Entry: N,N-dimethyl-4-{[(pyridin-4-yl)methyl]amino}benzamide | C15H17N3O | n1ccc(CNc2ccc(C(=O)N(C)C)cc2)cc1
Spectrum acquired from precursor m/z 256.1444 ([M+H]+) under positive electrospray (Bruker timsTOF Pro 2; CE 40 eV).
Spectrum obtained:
strong (>30%): 92.050 [C6H6N+] 93.057 [C6H7N+] 211.087 [C13H11N2O+]
medium (5-30%): 72.045 [C3H6NO+] 80.049 [C5H6N+] 91.042 [C6H5N+] 119.038 [C7H5NO+] 120.044 [C7H6NO+] 156.082 166.066 [C12H8N+] 167.073 [C12H9N+] 168.070 181.077 [C12H9N2+] 182.085 [C12H10N2+] 183.091 [C12H11N2+]
weak (<5%): 177.101 [C10H13N2O+]
